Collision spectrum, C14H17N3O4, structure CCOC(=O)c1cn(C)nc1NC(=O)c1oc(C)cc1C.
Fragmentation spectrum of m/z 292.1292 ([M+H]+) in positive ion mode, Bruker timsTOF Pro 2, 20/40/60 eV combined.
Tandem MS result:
(67.0543 3) [C5H7+],(123.0446 100) [C7H7O2+],(150.0304 19) [C6H4N3O2+]
(246.0880 31) [C12H12N3O3+],(292.1291 2) [C14H18N3O4+]
CCS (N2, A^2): 166.3
